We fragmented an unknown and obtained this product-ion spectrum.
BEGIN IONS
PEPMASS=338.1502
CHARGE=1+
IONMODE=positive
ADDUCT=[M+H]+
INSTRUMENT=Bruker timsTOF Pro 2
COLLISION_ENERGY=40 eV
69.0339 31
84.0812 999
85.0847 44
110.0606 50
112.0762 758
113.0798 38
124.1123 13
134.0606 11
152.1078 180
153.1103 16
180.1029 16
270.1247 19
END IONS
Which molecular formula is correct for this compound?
C19H19N3O3
Substructures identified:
amide, benzene ring, piperidine, furan
Q: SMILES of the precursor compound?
O=C(C1CC1)N1CCCC(c2nc(-c3cc4ccccc4o3)no2)C1
Can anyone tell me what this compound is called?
3-[3-(1-benzofuran-2-yl)-1,2,4-oxadiazol-5-yl]-1-cyclopropanecarbonylpiperidine
